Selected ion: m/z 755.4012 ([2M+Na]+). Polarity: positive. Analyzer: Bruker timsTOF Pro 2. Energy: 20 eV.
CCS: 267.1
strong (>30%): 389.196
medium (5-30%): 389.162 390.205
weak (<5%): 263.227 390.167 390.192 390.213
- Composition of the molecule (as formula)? C21H26N4O2
